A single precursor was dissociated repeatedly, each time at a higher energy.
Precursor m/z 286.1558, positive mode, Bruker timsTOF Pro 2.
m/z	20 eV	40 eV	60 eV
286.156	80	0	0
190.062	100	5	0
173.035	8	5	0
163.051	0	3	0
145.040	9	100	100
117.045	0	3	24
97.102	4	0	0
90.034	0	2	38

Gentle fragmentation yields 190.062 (C9H8N3O2+) as the main ion, while stronger fragmentation makes 145.040 (C8H5N2O+) the main ion.
Ion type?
[M+H]+
Assigned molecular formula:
C16H19N3O2
Any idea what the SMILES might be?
O=C(NC1CCCCCC1)c1nc2ccccc2c(=O)[nH]1
